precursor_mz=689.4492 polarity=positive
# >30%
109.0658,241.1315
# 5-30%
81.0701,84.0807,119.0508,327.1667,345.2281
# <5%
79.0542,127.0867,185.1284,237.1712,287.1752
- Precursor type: [2M+H]+
- Based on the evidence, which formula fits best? C19H28N4O2
- Compound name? rac-N-{1-[(1R,5R)-bicyclo[3.1.0]hexane-1-carbonyl]piperidin-4-yl}-2-(1-ethyl-1H-pyrazol-4-yl)acetamide
- Give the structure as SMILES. C1CC(NC(=O)Cc2cnn(CC)c2)CCN1C(=O)C12CCCC1C2
- MS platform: Bruker timsTOF Pro 2
- CE: 60 eV
- CCS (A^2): 260.0
